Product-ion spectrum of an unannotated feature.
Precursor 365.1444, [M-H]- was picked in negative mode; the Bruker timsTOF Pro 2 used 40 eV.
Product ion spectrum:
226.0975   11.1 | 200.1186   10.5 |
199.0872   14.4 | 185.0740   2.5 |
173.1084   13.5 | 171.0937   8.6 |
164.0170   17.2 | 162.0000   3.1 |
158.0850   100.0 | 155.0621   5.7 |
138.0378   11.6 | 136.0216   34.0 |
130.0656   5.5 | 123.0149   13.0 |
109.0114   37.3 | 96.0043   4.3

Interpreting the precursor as [M-H]- gives M = 365.1444 + 1.0073, i.e. 366.1517 Da.
Against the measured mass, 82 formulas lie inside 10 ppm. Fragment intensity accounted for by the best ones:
C20H22N4OS +0.7 ppm, 100%
C17H23FN4O2S -2.5 ppm, 100%
C17H20F2N4O3 +3.6 ppm, 99%
C18H27N2O2PS -3.8 ppm, 100%
C10H23FN10S2 -4.3 ppm, 98%
No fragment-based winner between C20H22N4OS and C17H23FN4O2S; C20H22N4OS is assigned (+0.7 ppm, RDBE 12).
Formulas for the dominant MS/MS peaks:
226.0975 C13H12N3O-, loss of C7H9NS
200.1186 C12H14N3-, loss of C8H7NOS
199.0872 C12H11N2O-, loss of C8H10N2S
173.1084 C11H13N2-, loss of C9H8N2OS
164.0170 C8H6NOS-, loss of C12H15N3
138.0378 C7H8NS-, loss of C13H13N3O
136.0216 C7H6NS-, loss of C13H15N3O
123.0149 C6H5NS-, loss of C14H16N3O
109.0114 C6H5S-, loss of C14H16N4O
Fragment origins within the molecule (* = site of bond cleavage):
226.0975 *C(=O)Nc1cnn(-c2cc(C)ccc2C)c1C
200.1186 *Nc1cnn(-c2cc(C)ccc2C)c1C
164.0170 *C(=O)N1CCc2sccc2C1
138.0378 *N1CCc2sccc2C1
Conclusion: N-[1-(2,5-dimethylphenyl)-5-methyl-1H-pyrazol-4-yl]-4H,5H,6H,7H-thieno[3,2-c]pyridine-5-carboxamide, C20H22N4OS, C1Cc2sccc2CN1C(=O)Nc1cnn(-c2cc(C)ccc2C)c1C.
